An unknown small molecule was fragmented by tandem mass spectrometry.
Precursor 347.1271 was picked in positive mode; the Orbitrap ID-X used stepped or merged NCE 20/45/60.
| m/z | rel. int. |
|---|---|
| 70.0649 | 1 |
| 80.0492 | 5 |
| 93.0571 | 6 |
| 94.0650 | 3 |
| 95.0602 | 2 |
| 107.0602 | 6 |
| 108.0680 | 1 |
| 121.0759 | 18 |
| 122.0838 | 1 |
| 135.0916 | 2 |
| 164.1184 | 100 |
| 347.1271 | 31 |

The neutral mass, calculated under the [M+H]+ assumption, is 347.1271 - 1.0073 = 346.1198 Da.
Elemental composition C17H19ClN4O2 (+0.5 ppm, RDBE 10), picked from 45 formulas within 5 ppm.
What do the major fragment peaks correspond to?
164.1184 C9H14N3+, loss of C8H6ClNO2
121.0759 C7H9N2+, loss of C10H11ClN2O2
107.0602 C6H7N2+, loss of C11H13ClN2O2
93.0571 C6H7N+, loss of C11H13ClN3O2
80.0492 C5H6N+, loss of C12H14ClN3O2
Observed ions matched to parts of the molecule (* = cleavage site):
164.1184 *N1CCN(c2ccncc2)CC1
80.0492 *c1ccncc1
Everything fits COc1cc(NC(=O)N2CCN(c3ccncc3)CC2)ccc1Cl, a C17H19ClN4O2 molecule.
